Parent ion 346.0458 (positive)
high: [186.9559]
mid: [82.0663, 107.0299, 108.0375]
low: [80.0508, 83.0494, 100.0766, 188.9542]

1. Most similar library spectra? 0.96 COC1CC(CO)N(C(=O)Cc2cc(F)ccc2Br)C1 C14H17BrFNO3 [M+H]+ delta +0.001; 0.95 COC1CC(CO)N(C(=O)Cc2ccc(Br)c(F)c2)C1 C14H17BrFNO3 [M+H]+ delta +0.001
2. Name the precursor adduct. [M+H]+
3. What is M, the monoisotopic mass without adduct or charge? 345.0376
4. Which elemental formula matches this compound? C14H17BrFNO3
5. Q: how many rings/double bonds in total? 6
6. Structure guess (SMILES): COC1CC(CO)N(C(=O)Cc2ccc(F)cc2Br)C1
7. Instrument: Bruker timsTOF Pro 2
8. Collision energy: 60 eV
9. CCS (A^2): 165.3
